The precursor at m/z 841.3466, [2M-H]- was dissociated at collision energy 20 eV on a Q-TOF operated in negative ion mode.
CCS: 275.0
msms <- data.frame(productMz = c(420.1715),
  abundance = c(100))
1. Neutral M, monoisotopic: 421.1784
2. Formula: C19H27N5O4S
